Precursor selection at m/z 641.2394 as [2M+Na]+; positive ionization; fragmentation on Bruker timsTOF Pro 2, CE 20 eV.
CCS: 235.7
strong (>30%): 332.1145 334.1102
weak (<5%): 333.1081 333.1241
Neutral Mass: 309.1244
Formula: C15H20ClN3O2
Precursor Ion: C30H40Cl2N6NaO4+
Smiles: CN(CC(=O)N1CCCC1Cc1ccccc1Cl)C(N)=O
